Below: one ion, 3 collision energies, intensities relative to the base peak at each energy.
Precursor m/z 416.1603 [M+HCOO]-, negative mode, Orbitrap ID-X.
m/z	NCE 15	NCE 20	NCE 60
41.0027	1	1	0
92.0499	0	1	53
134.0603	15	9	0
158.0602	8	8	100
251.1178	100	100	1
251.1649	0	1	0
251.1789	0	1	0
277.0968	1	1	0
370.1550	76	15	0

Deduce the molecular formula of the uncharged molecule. C23H21N3O2. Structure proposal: CC1(CC(=O)Nc2ccccc2)Nc2ccccc2C(=O)N1c1ccccc1.
